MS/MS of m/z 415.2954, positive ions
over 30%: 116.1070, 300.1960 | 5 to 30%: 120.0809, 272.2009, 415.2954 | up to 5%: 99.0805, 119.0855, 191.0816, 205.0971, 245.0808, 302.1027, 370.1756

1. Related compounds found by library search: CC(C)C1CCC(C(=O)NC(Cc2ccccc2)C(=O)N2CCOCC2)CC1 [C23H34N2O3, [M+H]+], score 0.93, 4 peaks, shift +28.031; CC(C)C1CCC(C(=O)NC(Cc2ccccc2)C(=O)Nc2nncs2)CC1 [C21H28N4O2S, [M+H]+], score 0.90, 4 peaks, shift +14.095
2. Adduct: [M+H]+
3. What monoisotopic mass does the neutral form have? 414.2882
4. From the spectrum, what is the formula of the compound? C25H38N2O3
5. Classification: Organic acids and derivatives > Carboxylic acids and derivatives
6. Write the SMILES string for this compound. CC(C)C1CCC(C(=O)NC(Cc2ccccc2)C(=O)NCC2CCOCC2)CC1
7. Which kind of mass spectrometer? Orbitrap ID-X
8. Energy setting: 15% (normalized)
